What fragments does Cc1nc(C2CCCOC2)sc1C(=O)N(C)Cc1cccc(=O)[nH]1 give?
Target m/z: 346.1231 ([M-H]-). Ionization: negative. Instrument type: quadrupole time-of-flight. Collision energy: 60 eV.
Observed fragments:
m/e: 70.9969, 93.0222, 94.0304, 108.0460, 134.0613, 137.0710, 144.0447, 176.0188, 186.0425, 187.0515, 201.0678, 202.0754
Rel. Int.: 454, 106, 1000, 797, 64, 45, 59, 50, 46, 65, 226, 108
